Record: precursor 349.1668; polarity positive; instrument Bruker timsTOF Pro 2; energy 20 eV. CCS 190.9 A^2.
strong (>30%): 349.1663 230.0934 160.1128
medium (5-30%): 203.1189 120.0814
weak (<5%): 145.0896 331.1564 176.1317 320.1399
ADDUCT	[M+H]+
NEUTRAL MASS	348.1586
CANDIDATE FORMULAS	C9H25FN6O5S (+1.2 ppm), C9H23ClF2N8O2 (-1.5 ppm), C20H20N4O2 (+2.6 ppm), C18H19F3N4 (+9.6 ppm); 60 CHNOPSFCl formulas within 10 ppm
FORMULA	C20H20N4O2
SMILES	CC1CN(C)c2ccccc2CN1C(=O)C(=O)Nc1ccc(C#N)cc1
